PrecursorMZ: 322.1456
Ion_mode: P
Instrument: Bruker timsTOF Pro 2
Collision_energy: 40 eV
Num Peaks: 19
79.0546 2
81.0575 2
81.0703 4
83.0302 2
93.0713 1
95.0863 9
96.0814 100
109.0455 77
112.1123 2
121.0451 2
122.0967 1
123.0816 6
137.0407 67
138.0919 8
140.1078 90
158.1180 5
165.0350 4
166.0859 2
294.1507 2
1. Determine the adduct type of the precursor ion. [M+H]+
2. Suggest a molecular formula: C17H20FNO4
3. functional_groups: carboxylic acid, amide, benzene ring, piperidine, aryl fluoride
4. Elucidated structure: O=C(O)CCC1CCCN(C(=O)C2Cc3cc(F)ccc3O2)C1
5. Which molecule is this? 3-[1-(5-fluoro-2,3-dihydro-1-benzofuran-2-carbonyl)piperidin-3-yl]propanoic acid
